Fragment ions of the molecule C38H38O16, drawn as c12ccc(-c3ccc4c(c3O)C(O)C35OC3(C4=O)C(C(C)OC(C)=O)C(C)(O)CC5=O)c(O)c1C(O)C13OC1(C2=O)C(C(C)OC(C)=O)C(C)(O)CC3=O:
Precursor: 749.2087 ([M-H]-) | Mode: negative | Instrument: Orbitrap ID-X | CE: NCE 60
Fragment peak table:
abundant (above 30% of base peak): 59.0135 253.0494
less abundant (5-30%): 303.0643 345.0743 87.0085 83.0136 373.0706 225.0549
